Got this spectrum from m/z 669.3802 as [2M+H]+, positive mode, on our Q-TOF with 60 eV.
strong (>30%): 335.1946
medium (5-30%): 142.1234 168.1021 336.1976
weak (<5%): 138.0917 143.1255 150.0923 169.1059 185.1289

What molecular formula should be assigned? C16H25F3N2O2
Major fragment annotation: 335.1946 C16H26F3N2O2+, 168.1021 C9H14NO2+, 142.1234 C8H16NO+, 138.0917 C8H12NO+
Double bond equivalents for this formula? 4
What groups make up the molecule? urea, pyrrolidine, trifluoromethyl
Identity: N-[3-(trifluoromethyl)cyclohexyl]-8-oxa-2-azaspiro[4.5]decane-2-carboxamide
Report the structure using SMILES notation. C1CC2(CCOCC2)CN1C(=O)NC1CCCC(C(F)(F)F)C1
